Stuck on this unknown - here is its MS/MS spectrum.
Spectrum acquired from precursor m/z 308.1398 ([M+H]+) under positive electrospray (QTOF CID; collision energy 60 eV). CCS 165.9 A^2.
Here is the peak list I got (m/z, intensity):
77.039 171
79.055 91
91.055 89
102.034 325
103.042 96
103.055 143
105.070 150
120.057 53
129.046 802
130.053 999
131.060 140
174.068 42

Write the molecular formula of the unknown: C18H17N3O2
Detected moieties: amide, methoxy, benzene ring
Candidate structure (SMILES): c1(CCNC(=O)c2ccc3nccnc3c2)ccc(OC)cc1
